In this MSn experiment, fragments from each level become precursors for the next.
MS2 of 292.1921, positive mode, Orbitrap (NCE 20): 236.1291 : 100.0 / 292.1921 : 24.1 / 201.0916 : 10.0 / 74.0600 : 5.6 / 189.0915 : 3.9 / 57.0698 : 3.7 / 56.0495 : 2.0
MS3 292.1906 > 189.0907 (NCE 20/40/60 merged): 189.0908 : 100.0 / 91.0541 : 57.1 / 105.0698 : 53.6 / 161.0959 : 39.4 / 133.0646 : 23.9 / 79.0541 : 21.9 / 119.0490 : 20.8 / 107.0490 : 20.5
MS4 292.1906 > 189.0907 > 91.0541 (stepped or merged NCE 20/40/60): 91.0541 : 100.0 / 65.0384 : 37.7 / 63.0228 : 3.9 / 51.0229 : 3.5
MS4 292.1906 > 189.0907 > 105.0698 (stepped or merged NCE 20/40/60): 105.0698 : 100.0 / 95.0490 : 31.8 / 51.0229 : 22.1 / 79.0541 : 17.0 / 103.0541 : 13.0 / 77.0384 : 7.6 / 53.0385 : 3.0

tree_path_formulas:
C17H26NO3+ -(C5H13NO)-> C12H13O2+ -(C5H6O2)-> C7H7+
C17H26NO3+ -(C5H13NO)-> C12H13O2+ -(C4H4O2)-> C8H9+
- Which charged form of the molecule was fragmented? [M+H]+
- From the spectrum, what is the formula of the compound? C17H25NO3
- Which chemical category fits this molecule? Tetralins
- Structure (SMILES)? CC(C)(C)NCC(O)COc1cccc2c1CCCC2=O
- What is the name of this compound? Levobunolol
